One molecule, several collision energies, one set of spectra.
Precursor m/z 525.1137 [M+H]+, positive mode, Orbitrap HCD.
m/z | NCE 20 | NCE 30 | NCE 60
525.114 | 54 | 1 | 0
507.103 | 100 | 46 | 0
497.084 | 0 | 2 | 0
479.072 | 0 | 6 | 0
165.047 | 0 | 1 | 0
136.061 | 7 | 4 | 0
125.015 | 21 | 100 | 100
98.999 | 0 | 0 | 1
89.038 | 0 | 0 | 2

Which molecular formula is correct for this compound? C23H20ClF3N4O5. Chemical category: Imidazopyrimidines / Purines and purine derivatives. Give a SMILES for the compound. Cn1c(=O)n(CCCO)c(=O)c2c1nc(Oc1cccc(OC(F)(F)F)c1)n2Cc1ccc(Cl)cc1.
